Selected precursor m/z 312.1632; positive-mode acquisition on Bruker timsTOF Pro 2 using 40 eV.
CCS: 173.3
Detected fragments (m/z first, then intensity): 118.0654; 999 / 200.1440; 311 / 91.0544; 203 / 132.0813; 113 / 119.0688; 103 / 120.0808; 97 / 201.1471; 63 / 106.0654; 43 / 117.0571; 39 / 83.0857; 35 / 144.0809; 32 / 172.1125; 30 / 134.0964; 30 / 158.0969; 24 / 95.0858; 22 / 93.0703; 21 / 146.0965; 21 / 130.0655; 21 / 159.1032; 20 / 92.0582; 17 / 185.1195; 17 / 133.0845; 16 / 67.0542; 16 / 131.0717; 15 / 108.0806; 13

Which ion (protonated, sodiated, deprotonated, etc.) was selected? [M+H]+. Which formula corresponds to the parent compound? C16H25NO3S. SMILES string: COC(CNc1ccccc1CS(C)(=O)=O)C1CCCC1.
